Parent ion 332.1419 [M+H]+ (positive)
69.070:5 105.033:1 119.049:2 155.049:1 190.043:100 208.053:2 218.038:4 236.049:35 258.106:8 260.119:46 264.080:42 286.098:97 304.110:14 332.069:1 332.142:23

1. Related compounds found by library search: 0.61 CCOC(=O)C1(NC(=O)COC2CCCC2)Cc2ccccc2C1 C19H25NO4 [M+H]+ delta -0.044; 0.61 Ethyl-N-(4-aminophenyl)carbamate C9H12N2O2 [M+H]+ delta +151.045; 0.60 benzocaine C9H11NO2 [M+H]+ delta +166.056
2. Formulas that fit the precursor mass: C16H23ClFNO3 (-1.3 ppm), C10H24ClFN5O2P (+1.8 ppm), C17H21N3O2S (-2.5 ppm); 29 CHNOPSFCl formulas within 5 ppm
3. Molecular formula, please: C17H21N3O2S
4. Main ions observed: 304.110 C15H18N3O2S+; 264.080 C12H14N3O2S+; 258.106 C14H16N3S+; 236.049 C10H10N3O2S+; 190.043 C9H8N3S+
5. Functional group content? ester, thiophene, pyrimidine
6. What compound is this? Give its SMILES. CCOC(=O)C1CCc2sc3ncnc(NC4CCCC4)c3c21
7. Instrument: Orbitrap ID-X
8. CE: NCE 45
